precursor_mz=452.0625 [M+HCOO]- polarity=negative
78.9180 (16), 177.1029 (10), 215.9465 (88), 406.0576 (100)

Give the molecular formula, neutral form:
C18H19BrFN3O2
Anyone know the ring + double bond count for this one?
10
Inferred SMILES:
c1(CNC(=O)c2ccc(F)cc2Br)ccc(NC(=O)NC(C)C)cc1
Instrument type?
Bruker timsTOF Pro 2
CE:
stepped 20/40/60 eV
Collision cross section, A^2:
209.1
